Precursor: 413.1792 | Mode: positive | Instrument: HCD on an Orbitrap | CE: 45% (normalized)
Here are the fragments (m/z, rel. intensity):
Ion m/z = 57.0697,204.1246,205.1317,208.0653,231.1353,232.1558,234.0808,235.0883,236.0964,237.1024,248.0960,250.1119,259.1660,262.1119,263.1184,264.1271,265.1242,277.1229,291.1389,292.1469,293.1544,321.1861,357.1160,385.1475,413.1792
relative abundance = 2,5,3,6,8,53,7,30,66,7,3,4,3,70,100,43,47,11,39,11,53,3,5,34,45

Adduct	[M+H]+
Formula	C17H28N6O2S2
Smiles	CCCCS(=O)(=O)N1CCc2c(c(-c3nnc(SCC)n3CC)nn2C)C1
